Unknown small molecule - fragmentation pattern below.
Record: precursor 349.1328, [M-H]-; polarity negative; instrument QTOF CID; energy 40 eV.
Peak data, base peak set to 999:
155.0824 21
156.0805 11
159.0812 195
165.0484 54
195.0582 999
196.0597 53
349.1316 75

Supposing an [M-H]- ion, M works out to 349.1328 + 1.0073 = 350.1401 Da.
Elemental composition C18H23ClN2O3 (+1.0 ppm, RDBE 8), picked from 72 formulas within 10 ppm.
Can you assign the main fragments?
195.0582 C11H12ClO-, loss of C7H10N2O2
165.0484 C10H10Cl-, loss of C8H12N2O3
159.0812 C11H11O-, loss of C7H11ClN2O2
Pretty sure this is CN1C(=O)CCC1C(=O)NCC1(c2cccc(Cl)c2)CCOCC1 - formula checks out as C18H23ClN2O3.
